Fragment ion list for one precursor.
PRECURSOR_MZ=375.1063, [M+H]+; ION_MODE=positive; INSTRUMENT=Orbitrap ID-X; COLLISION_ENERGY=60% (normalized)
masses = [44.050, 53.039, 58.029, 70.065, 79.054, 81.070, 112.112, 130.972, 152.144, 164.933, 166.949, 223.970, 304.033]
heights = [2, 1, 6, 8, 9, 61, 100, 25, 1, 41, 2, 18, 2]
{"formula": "C17H24Cl2N2OS", "smiles": "C1(N(C)C(=O)Cc2cc(Cl)sc2Cl)CCCCC1N1CCCC1"}
